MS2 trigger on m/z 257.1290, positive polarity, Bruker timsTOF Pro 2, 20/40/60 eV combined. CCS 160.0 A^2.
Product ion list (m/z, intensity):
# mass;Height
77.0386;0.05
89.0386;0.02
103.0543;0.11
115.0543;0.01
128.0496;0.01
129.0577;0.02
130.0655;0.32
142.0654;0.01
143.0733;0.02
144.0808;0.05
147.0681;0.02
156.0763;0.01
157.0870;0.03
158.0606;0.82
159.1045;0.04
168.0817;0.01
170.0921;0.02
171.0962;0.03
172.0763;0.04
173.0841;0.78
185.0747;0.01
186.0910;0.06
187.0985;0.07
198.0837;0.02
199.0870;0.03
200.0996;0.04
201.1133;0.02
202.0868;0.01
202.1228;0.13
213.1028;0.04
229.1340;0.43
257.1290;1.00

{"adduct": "[M+H]+", "fragments": "229.1340 C14H17N2O+, 173.0841 C11H11NO+, 158.0606 C10H8NO+, 130.0655 C9H8N+, 77.0386 C6H5+", "neutral_losses": "CO (carbon monoxide) to 229.1340", "formula": "C15H16N2O2", "smiles": "COc1ccc2nc(C)cc(C(=O)NC3CC3)c2c1"}
